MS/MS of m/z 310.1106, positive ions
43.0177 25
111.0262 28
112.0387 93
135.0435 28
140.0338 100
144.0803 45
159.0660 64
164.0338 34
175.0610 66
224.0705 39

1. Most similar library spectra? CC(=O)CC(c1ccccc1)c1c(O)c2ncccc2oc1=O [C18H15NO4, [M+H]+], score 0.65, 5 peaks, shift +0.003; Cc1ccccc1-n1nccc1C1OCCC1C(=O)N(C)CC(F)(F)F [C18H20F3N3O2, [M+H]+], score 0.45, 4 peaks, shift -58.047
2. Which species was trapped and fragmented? [M+H]+
3. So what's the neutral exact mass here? 309.1026
4. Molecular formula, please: C16H12FN5O
5. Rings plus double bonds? 13
6. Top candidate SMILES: Cn1nnc2ccc(-c3noc(Cc4cccc(F)c4)n3)cc21
7. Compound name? 6-{5-[(3-FLUOROPHENYL)METHYL]-1,2,4-OXADIAZOL-3-YL}-1-METHYL-1H-1,2,3-BENZOTRIAZOLE
8. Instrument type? Orbitrap ID-X
9. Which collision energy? NCE 60%
